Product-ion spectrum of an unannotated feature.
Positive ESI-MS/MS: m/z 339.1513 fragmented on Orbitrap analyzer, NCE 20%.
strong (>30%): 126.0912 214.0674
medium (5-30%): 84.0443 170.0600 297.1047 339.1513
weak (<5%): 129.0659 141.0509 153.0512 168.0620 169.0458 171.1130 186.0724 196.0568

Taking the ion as [M+H]+, the neutral mass is 339.1513 - 1.0073 = 338.1440 Da.
29 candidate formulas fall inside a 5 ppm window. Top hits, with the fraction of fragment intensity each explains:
C17H20F2N2O3 -0.5 ppm, 100%
C10H20F2N8OS -2.5 ppm, 98%
C10H17F3N8O2 +4.0 ppm, 96%
m/z 129.0659 fits C17H20F2N2O3 (as C5H9N2O2+) and rules out C10H20F2N8OS.
Assigned: C17H20F2N2O3; ppm error -0.5; rings + double bonds 8.
Assigned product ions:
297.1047 C14H15F2N2O3+, loss of propene (C3H6)
214.0674 C10H10F2NO2+, loss of C7H11NO
169.0458 C9H7F2O+, loss of C8H14N2O2
126.0912 C7H12NO+, loss of C10H9F2NO2
84.0443 C4H6NO+, loss of C13H15F2NO2
Observed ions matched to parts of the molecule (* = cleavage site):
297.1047 *N1C(=O)CCC1C(=O)NC1(c2c(F)cccc2F)COC1
214.0674 *C(=O)NC1(c2c(F)cccc2F)COC1
169.0458 *C1(c2c(F)cccc2F)COC1
126.0912 *C1CCC(=O)N1C(C)C
Note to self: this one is CC(C)N1C(=O)CCC1C(=O)NC1(c2c(F)cccc2F)COC1, C17H20F2N2O3.
